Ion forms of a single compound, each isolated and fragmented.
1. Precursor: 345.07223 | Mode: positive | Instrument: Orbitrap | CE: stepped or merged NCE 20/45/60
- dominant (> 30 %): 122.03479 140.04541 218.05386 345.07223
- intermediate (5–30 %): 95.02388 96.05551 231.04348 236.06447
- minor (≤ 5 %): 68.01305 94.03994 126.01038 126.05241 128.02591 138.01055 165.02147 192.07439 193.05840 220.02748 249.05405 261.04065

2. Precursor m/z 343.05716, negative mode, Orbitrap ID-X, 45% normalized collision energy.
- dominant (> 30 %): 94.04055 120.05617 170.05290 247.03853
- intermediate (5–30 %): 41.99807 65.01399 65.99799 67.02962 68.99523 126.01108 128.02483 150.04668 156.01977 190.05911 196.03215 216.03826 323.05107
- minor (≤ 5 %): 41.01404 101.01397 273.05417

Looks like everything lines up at 344.0650 from 345.07223 as [M+H]+; 344.0644 from 343.05716 as [M-H]- neutral.
Elemental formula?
C14H12ClF3N4O
Assign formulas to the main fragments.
from the [M-H]- precursor, 247.03853 C11H8ClN4O-, 170.05290 C7H6F2N3-, 150.04668 C7H5FN3-, 120.05617 C6H6N3-, 94.04055 C4H4N3-
Compound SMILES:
O=C(Nc1ccc(Cl)cc1)c1cnn2c1NCCC2C(F)(F)F
